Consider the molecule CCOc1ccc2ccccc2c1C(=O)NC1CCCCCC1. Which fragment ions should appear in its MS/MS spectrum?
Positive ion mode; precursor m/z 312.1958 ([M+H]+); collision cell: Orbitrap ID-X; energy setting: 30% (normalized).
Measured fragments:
<mz>171.0438 181.0645 199.0752 312.1956</mz>
<intensity>11 6 100 3</intensity>
<annotation>"C11H7O2+" "C13H9O+" "C13H11O2+" "C20H26NO2+"</annotation>
